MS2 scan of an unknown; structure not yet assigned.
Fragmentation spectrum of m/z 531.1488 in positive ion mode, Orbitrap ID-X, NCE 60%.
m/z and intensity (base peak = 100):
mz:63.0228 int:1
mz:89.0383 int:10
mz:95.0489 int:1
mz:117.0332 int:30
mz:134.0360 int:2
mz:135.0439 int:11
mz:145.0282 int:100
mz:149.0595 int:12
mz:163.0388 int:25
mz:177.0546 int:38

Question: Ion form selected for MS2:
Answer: [M+H]+
Question: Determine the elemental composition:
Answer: C26H26O12
Question: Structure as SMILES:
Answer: COc1cc(C=CC(=O)OC2CC(O)(C(=O)O)CC(O)C2OC(=O)C=Cc2ccc(O)c(O)c2)ccc1O
Question: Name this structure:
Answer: 4-Caffeoyl-5-feruloylquinic acid
